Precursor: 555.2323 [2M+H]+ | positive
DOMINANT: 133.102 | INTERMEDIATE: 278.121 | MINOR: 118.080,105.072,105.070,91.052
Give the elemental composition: C15H19NO2S
Structure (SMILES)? Cc1cc(CS(=O)Cc2ccc(C(C)C)cc2)no1
Instrument: Bruker timsTOF Pro 2
Which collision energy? 40 eV
CCS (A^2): 240.7
